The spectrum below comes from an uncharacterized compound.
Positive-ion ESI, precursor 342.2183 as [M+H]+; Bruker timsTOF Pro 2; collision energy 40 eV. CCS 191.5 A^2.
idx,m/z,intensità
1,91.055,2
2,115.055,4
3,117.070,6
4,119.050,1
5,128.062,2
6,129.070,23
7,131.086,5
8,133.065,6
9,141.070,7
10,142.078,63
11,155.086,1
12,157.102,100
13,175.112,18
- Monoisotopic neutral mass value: 341.2103
- Looking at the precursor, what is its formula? C20H28N3O2+
- Note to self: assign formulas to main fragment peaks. 175.112 C12H15O+, 157.102 C12H13+, 142.078 C11H10+, 141.070 C11H9+, 131.086 C10H11+, 129.070 C10H9+, 117.070 C9H9+, 115.055 C9H7+
- Annotate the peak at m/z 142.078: C11H10+
- Anyone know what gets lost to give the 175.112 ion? C8H13N3O
- Anyone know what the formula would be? C20H27N3O2
- Calc. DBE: 9
- Present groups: amide; benzene ring; pyrazole
- Structure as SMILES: CCC(C)(C)c1ccccc1C(=O)NC1CCOC1c1cnn(C)c1
